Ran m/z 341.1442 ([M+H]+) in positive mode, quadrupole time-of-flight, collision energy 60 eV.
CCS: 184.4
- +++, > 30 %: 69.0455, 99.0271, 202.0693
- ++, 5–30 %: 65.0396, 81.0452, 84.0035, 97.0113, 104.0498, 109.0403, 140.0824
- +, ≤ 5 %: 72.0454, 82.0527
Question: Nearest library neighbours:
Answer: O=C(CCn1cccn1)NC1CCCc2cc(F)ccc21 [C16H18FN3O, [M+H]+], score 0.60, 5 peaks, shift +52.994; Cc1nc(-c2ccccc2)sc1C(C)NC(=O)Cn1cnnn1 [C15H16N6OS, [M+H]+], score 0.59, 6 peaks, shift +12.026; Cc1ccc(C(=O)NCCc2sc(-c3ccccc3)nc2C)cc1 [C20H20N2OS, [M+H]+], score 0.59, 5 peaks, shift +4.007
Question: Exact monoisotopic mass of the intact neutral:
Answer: 340.1358
Question: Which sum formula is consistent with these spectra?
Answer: C18H20N4OS
Question: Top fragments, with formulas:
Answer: 202.0693 C12H12NS+; 81.0452 C4H5N2+; 69.0455 C3H5N2+
Question: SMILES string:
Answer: Cc1nc(-c2ccccc2)sc1C(C)N(C)C(=O)Cn1ccnc1
Question: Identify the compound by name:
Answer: 2-(1H-imidazol-1-yl)-N-methyl-N-[1-(4-methyl-2-phenyl-1,3-thiazol-5-yl)ethyl]acetamide
